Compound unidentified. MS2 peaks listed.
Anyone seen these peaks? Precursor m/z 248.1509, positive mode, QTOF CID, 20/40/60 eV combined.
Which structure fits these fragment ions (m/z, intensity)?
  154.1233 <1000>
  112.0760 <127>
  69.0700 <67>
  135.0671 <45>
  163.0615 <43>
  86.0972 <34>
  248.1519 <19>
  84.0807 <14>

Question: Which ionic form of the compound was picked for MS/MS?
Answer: [M+H]+
Question: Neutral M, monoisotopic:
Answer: 247.1433
Question: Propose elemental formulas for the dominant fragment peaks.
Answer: 163.0615 C7H7N4O+; 154.1233 C9H16NO+; 135.0671 C6H7N4+; 112.0760 C6H10NO+; 69.0700 C5H9+
Question: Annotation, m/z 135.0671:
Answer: C6H7N4+
Question: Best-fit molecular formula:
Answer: C12H17N5O
Question: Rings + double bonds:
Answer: 7
Question: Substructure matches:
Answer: amide; nitrile; piperidine
Question: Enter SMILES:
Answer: N#Cc1ncn(CCCC(=O)N2CCCCC2)n1
